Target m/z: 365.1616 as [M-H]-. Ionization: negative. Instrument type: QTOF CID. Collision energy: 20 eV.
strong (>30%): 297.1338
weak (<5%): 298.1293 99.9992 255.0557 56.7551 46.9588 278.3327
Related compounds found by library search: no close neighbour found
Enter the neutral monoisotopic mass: 366.1692
Which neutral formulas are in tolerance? C20H22N4O3 (-0.9 ppm), C9H25ClF2N8O3 (-4.8 ppm), C16H18N10O (+6.5 ppm); 64 CHNOPSFCl formulas within 10 ppm
What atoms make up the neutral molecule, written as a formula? C20H22N4O3
Give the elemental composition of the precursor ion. C20H21N4O3-
SMILES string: C1(C(=O)NCCC(=O)NCc2cccnc2)Cc2ccccc2N1C(C)=O
